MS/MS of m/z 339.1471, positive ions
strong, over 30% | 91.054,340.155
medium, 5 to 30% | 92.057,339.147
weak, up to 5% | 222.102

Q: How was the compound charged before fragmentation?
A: [M]+
Q: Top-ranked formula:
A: C21H17N5
Q: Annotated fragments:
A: 91.054 C7H7+
Q: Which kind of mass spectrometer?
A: Orbitrap ID-X
Q: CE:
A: NCE 20
